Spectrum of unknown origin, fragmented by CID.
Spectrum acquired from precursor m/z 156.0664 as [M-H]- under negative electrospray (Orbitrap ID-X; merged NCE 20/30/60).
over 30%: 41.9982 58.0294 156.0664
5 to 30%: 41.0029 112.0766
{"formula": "C7H11NO3", "smiles": "O=C(O)CC1CCCC(=O)N1"}
